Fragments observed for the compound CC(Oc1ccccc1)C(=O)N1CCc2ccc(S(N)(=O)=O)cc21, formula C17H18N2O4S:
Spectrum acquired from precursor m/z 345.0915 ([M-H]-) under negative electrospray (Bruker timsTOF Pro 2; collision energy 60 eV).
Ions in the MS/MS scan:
197.038: 7; 195.023: 100; 169.019: 21; 131.061: 5; 117.058: 14; 93.035: 9; 79.982: 31; 77.966: 9
Collision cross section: 182.7
